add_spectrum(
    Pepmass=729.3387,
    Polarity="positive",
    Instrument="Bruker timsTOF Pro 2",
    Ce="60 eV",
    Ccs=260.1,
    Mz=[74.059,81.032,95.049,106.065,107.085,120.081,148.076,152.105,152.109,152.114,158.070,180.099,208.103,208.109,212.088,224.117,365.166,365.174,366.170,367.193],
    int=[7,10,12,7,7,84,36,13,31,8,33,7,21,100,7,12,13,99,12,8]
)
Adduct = [2M+H]+
Neutral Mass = 364.1648
Formula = C19H20N6O2
Smiles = COCCn1nnc2c1CC(c1nc(-c3cccc4[nH]ccc34)no1)CC2
